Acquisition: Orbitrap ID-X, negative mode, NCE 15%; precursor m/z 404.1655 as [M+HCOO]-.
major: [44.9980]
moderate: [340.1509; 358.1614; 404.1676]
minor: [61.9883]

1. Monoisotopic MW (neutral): 359.1667
2. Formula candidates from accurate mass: C14H28F2NO5P (-0.1 ppm), C12H25N9S2 (-0.4 ppm), C13H31Cl2N5S (-1.2 ppm), C19H25N3O2S (+1.5 ppm); 30 CHNOPSFCl formulas within 5 ppm
3. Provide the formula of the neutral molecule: C19H25N3O2S
4. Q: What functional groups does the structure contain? alcohol, urea, benzene ring, thiazole
5. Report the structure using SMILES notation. CC(C)(C)c1nc(CCNC(=O)NC2c3ccccc3CC2O)cs1
